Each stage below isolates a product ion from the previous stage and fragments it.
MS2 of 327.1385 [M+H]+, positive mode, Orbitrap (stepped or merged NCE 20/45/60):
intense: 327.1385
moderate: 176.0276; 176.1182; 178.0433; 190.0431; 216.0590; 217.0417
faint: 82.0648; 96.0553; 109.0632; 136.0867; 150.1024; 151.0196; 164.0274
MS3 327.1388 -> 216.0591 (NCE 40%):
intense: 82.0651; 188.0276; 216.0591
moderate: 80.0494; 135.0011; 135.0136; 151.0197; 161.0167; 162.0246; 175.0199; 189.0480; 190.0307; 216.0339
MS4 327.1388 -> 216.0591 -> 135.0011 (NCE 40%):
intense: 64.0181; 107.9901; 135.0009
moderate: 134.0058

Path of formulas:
C16H19N6S+ -(C5H9N3)-> C11H10N3S+ -(C5H7N)-> C6H3N2S+
- Formula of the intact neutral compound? C16H18N6S
- Structure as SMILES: c1nc(N2CCC(c3nncn3C3CC3)CC2)c2ccsc2n1
